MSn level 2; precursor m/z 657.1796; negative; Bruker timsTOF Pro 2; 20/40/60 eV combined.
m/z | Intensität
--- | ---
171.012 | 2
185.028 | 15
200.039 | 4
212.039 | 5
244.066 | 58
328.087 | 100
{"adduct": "[2M-H]-", "formula": "C14H19NO6S", "smiles": "COc1ccc(C)cc1S(=O)(=O)N1CCOC(CC(=O)O)C1"}
